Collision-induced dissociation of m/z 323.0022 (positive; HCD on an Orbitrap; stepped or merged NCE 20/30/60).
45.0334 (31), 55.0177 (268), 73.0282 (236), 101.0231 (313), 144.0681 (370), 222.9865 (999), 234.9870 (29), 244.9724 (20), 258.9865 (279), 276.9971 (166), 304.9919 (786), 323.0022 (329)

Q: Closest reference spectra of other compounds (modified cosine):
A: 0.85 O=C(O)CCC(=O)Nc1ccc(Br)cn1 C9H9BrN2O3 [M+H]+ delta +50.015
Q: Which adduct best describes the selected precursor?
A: [M+H]+
Q: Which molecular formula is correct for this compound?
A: C13H11BrN2O3
Q: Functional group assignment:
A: carboxylic acid; amide; benzene ring; pyridine; aryl bromide
Q: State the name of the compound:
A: 4-[(5-bromo-8-quinolinyl)amino]-4-oxobutanoic acid
Q: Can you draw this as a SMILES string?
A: O=C(O)CCC(=O)Nc1ccc(Br)c2cccnc12
